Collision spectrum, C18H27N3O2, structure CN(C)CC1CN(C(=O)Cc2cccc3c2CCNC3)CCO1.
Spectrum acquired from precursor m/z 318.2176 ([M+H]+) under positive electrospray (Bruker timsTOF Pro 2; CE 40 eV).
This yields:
m_z = { 84.0814, 91.0544, 98.0603, 100.0759, 115.0544, 117.0704, 128.0631, 129.0703, 131.0741, 131.0863, 144.0816, 145.1342, 146.0971, 157.0656, 174.0923, 318.2179 };
abundance = { 26, 4, 3, 17, 9, 100, 4, 38, 5, 5, 3, 34, 54, 18, 23, 12 };
ann = ["C5H10N+", "C7H7+", "C5H8NO+", "C5H10NO+", "C9H7+", "C9H9+", "C10H8+", "C10H9+", "C9H9N+", "C10H11+", "C10H10N+", "C7H17N2O+", "C10H12N+", "C11H9O+", "C11H12NO+", "C18H28N3O2+"]
Ion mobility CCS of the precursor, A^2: 170.2
